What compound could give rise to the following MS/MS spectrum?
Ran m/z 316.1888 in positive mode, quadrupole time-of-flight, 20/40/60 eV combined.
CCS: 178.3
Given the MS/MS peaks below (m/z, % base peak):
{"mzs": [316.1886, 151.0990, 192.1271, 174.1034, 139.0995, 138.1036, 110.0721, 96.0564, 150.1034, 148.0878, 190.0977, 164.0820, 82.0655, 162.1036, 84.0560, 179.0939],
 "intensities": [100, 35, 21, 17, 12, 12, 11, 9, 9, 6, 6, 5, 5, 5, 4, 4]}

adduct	[M+H]+
neutral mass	315.1808
precursor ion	C15H22N7O+
fragments	174.1034 C10H12N3+, 151.0990 C7H11N4+, 150.1034 C8H12N3+, 148.0878 C8H10N3+, 139.0995 C6H11N4+, 138.1036 C7H12N3+, 110.0721 C5H8N3+, 96.0564 C4H6N3+
formula	C15H21N7O
rdbe	9
groups	amide; tertiary amine; pyrazole
smiles	Cc1nnc2n1CC(C(=O)Nc1cc(C3CC3)n(C)n1)N(C)C2
